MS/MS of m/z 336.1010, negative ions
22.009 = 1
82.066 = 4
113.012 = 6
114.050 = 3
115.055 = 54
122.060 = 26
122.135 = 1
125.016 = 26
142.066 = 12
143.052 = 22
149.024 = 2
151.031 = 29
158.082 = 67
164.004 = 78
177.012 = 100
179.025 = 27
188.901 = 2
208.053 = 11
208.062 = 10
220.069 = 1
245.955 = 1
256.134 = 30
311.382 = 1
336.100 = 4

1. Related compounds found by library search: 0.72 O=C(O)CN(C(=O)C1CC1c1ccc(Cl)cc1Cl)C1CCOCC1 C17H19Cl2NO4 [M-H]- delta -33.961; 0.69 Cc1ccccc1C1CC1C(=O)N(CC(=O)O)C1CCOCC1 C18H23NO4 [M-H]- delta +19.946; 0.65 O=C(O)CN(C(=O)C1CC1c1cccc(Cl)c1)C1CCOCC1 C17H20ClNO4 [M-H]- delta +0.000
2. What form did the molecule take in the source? [M-H]-
3. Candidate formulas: C17H20ClNO4 (+0.6 ppm), C15H16FN3O5 (+2.6 ppm), C10H19N5O6S (+7.9 ppm), C12H17F6NO3 (-8.9 ppm); 69 CHNOPSFCl formulas within 10 ppm
4. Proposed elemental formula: C17H20ClNO4
5. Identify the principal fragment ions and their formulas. 177.012 C10H6ClO-; 164.004 C9H5ClO-; 158.082 C7H12NO3-
6. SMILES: O=C(O)CN(C(=O)C1CC1c1ccccc1Cl)C1CCOCC1
7. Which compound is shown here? 2-{1-[2-(2-chlorophenyl)cyclopropyl]-N-(oxan-4-yl)formamido}acetic acid
8. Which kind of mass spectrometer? Bruker timsTOF Pro 2
9. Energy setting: 40 eV
10. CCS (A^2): 183.4
